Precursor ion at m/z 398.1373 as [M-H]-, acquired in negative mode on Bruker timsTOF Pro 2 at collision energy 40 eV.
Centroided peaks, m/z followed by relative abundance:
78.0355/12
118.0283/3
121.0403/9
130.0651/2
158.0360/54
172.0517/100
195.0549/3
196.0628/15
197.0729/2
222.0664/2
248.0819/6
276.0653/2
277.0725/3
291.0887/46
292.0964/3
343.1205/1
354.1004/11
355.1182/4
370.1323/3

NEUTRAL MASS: 399.1444
FRAGMENTS: 121.0403 C6H5N2O-; 78.0355 C5H4N-
FORMULA: C21H17N7O2
RDBE: 17
GROUPS: amide; benzene ring; pyridine
SMILES: Cc1nnnn1-c1cccc(NC(=O)c2cccc(NC(=O)c3cccnc3)c2)c1
NAME: N-(3-{[3-(5-methyl-1H-1,2,3,4-tetrazol-1-yl)phenyl]carbamoyl}phenyl)pyridine-3-carboxamide
